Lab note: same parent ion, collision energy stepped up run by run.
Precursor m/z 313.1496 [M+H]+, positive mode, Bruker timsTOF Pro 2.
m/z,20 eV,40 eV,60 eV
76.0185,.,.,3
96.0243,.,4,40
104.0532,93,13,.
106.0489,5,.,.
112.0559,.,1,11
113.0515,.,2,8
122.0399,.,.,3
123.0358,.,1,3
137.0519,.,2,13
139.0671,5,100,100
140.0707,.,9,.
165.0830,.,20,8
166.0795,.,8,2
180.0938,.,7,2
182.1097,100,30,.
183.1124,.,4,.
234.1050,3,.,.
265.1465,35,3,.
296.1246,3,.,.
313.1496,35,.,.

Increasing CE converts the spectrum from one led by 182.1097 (C9H13FN3+) to one led by 139.0671 (C7H8FN2+).
Q: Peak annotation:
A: 265.1465 C13H18FN4O+, 182.1097 C9H13FN3+, 165.0830 C9H10FN2+, 139.0671 C7H8FN2+, 137.0519 C7H6FN2+, 104.0532 C4H10NS+, 96.0243 C5H3FN+
Q: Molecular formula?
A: C14H21FN4OS
Q: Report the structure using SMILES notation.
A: CSCCC(N)C(=O)N1CCN(c2ccc(F)cn2)CC1
